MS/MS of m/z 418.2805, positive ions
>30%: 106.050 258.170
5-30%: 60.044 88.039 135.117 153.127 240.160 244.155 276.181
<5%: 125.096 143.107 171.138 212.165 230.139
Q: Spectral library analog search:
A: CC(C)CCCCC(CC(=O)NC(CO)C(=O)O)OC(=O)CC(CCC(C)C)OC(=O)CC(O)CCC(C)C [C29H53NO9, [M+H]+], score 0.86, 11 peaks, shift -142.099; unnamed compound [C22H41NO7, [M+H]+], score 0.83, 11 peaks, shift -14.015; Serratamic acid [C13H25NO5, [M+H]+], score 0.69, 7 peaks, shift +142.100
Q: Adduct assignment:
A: [M+H]+
Q: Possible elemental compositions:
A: C16H36N9O2P (+0.6 ppm), C21H39NO7 (+1.4 ppm), C22H38ClF2N3 (+2.4 ppm), C22H40FNO3S (+4.6 ppm); 16 CHNOPSFCl formulas within 5 ppm
Q: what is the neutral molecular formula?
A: C21H39NO7
Q: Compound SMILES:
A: CC(C)CCCCC(CC(=O)NC(CO)C(=O)O)OC(=O)CC(O)CCC(C)C
Q: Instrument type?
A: Orbitrap ID-X
Q: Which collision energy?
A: NCE 20%
